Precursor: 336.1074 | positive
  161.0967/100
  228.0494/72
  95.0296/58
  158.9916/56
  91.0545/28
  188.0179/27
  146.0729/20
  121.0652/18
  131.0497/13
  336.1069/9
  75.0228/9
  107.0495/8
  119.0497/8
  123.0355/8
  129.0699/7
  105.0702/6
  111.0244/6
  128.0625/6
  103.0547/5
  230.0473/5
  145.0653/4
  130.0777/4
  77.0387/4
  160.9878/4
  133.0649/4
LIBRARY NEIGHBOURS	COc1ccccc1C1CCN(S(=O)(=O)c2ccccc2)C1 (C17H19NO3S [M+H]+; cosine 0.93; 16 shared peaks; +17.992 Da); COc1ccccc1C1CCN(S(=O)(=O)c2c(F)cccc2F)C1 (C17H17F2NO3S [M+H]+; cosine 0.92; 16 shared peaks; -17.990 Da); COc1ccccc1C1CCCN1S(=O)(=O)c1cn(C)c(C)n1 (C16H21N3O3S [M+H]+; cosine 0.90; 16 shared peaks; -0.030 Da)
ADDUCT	[M+H]+
CANDIDATE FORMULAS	C16H17NO7 (-1.1 ppm), C17H18FNO3S (+2.9 ppm), C15H15F2N5S (-4.5 ppm), C10H18F4N3O3P (-6.2 ppm), C12H22ClF3NO2P (-8.2 ppm); 70 CHNOPSFCl formulas within 10 ppm
FORMULA	C17H18FNO3S
FRAGMENTS	158.9916 C6H4FO2S+, 95.0296 C6H4F+, 91.0545 C7H7+
DIAGNOSTIC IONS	91.0545 = benzyl/tropylium
NAME	1-(2-fluorobenzenesulfonyl)-3-(2-methoxyphenyl)pyrrolidine
SMILES	c1(OC)ccccc1C1CCN(S(=O)(=O)c2ccccc2F)C1
INSTRUMENT	Bruker timsTOF Pro 2
COLLISION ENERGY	stepped 20/40/60 eV
CCS	166.8
